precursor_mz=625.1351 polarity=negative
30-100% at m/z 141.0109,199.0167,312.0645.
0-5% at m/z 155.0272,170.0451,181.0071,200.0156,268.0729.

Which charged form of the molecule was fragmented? [2M-H]-. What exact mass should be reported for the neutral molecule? 313.0717. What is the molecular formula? C14H16ClNO5. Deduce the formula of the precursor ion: C28H31Cl2N2O10-. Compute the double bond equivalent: 7. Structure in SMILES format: Cc1cc(OCC(=O)N2CCOCC2C(=O)O)ccc1Cl. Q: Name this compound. 4-[2-(4-chloro-3-methylphenoxy)acetyl]morpholine-3-carboxylic acid. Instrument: Bruker timsTOF Pro 2. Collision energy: stepped 20/40/60 eV. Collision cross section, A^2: 237.3.
